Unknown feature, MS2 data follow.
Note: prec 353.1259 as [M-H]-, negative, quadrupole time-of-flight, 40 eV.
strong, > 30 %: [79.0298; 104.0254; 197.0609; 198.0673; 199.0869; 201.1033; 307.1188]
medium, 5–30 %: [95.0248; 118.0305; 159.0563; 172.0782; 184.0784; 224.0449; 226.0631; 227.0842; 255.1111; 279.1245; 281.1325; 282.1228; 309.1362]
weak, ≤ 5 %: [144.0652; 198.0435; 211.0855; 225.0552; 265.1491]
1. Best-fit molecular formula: C18H18N4O4
2. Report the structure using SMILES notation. O=C(Nc1cccc(C(=O)N2CCCCC2C(=O)O)c1)c1cnccn1
